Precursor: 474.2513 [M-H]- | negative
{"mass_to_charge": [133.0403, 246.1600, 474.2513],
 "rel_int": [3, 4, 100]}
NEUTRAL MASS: 475.2583
CANDIDATE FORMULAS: C27H33N5O3 (+0.5 ppm), C24H37ClF3N3O (+1.8 ppm), C15H37N7O10 (-3.4 ppm), C16H35F2N7O7 (+4.2 ppm); 62 CHNOPSFCl formulas within 5 ppm
FORMULA: C27H33N5O3
GROUPS: amide; tertiary amine; benzene ring; piperidine
SMILES: C(=O)(Nc1cccc(NC(=O)CN2CCCCCC2)c1)C1CCN(c2nc3ccccc3o2)CC1
INSTRUMENT: Orbitrap ID-X
COLLISION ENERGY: NCE 20%
